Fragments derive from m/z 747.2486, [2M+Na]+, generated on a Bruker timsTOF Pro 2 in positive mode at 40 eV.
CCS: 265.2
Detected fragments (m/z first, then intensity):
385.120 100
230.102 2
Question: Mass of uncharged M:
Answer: 362.1300
Question: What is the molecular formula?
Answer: C18H22N2O4S
